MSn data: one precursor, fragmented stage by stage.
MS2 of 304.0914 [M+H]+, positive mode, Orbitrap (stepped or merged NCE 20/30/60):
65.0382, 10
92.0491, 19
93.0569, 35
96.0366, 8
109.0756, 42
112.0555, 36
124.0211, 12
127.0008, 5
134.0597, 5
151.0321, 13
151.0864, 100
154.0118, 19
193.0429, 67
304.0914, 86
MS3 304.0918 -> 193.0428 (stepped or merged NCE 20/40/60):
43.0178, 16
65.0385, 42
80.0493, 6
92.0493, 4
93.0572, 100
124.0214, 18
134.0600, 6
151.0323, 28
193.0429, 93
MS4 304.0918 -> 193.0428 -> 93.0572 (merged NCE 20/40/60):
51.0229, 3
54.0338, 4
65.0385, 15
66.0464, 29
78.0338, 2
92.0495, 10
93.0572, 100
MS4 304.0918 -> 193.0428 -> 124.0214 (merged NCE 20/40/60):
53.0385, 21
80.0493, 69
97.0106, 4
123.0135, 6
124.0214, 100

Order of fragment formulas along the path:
C15H15FN3OS+ -(C6H6FN)-> C9H9N2OS+ -(C3H2NOS)-> C6H7N+
Which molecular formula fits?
C15H14FN3OS
Best-matching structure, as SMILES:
CC(=O)Nc1ccc(NC(=S)Nc2ccc(F)cc2)cc1
